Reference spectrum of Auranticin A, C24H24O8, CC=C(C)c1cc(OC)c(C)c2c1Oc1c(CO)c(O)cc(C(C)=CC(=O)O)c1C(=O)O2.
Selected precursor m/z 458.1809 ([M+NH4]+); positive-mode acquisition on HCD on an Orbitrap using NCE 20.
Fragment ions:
m/z (Th),relative abundance %
405.1340,100
423.1448,42
361.1439,25
377.1390,12
233.0446,12
189.0547,9
319.0965,3
261.1122,3
